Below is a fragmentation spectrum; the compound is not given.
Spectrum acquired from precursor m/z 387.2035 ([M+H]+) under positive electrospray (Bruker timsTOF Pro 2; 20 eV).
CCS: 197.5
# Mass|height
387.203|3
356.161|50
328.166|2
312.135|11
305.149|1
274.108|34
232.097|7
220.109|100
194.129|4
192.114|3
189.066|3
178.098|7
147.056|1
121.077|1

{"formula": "C20H26N4O4", "smiles": "CCOc1ccc(NC(=O)C2CCC(=O)N(C)C2c2cnn(C)c2)cc1OC"}
